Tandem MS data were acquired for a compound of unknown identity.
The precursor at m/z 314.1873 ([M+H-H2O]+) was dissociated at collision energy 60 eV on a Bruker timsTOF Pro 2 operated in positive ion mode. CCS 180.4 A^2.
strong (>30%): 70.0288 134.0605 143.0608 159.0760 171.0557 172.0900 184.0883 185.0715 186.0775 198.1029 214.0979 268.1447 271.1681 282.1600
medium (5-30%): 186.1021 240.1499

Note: [M+H-H2O]+ assumed; M = 314.1873 + 17.0033 = 331.1906 Da.
10 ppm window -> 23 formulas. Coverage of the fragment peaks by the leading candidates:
C16H30NO4P -2.0 ppm, 88%
C17H30ClNO3 -2.5 ppm, 85%
C9H27FN7O3P +2.7 ppm, 87%
C18H25N3O3 +3.0 ppm, 96%
C14H29F3NO2P +5.4 ppm, 77%
The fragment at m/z 186.0775 argues against C16H30NO4P, since only C18H25N3O3 gives a fit, namely C11H10N2O+.
Taking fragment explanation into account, C18H25N3O3 ranks highest (+3.0 ppm; RDBE 8).
Product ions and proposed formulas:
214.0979 C12H12N3O+, loss of C6H12O
198.1029 C12H12N3+, loss of C6H12O2
185.0715 C11H9N2O+, loss of C7H15NO
171.0557 C10H7N2O+, loss of C8H17NO
70.0288 C3H4NO+, loss of C15H20N2O
Identification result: 2-[cyclopropyl(3-hydroxypropyl)amino]-N-[2-(2-oxopyrrolidin-1-yl)phenyl]acetamide (C18H25N3O3) with SMILES C1CC1N(CCCO)CC(=O)Nc1ccccc1N1CCCC1=O.
